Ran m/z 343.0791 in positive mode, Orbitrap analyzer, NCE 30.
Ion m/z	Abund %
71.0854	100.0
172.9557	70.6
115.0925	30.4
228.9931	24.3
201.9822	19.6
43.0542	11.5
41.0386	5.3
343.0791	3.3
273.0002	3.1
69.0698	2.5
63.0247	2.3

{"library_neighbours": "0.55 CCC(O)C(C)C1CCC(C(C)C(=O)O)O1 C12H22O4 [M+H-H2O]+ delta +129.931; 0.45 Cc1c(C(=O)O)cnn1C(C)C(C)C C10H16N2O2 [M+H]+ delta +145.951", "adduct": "[M+H-H2O]+", "formula": "C14H19BCl2N2O4", "fragments": "273.0002 C9H8BCl2N2O3+, 228.9931 C9H7Cl2N2O+, 201.9822 C8H6Cl2NO+, 172.9557 C7H3Cl2O+, 115.0925 C5H12BO2+, 71.0854 C5H11+, 43.0542 C3H7+, 41.0386 C3H5+", "class": "Benzene and substituted derivatives / Benzoic acids and derivatives", "smiles": "OB(O)C(CC(C)C)NC(=O)CNC(=O)c1cc(Cl)ccc1Cl", "name": "Ixazomib"}
